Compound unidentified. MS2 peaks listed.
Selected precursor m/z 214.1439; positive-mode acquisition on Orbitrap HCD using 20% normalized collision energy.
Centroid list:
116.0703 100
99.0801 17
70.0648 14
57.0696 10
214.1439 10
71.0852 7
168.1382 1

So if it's [M+H]+, the molecule itself is 214.1439 - 1.0073 = 213.1366 Da.
We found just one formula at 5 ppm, C11H19NO3, with +0.6 ppm error and RDBE 3.
The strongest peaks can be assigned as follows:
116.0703 C5H10NO2+, loss of C6H10O
99.0801 C6H11O+, loss of C5H9NO2
71.0852 C5H11+, loss of C6H9NO3
70.0648 C4H8N+, loss of C7H12O3; pyrrolinium (proline/pyrrolidine immonium)
57.0696 C4H9+, loss of C7H11NO3; butyl cation
For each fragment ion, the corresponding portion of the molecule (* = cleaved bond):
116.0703 *N1CCCC1C(=O)O
99.0801 *C(=O)CC(C)(C)C
71.0852 *CC(C)(C)C
70.0648 *C1CCCN1*
Assigned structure CC(C)(C)CC(=O)N1CCCC1C(=O)O; molecular formula C11H19NO3.
